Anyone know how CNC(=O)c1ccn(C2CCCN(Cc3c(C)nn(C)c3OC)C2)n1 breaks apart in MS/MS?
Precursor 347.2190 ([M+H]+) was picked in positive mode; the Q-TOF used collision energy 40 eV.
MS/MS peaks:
abundant [> 30 %]:
139.087
less abundant [5–30 %]:
123.056 / 124.064
Collision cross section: 183.2
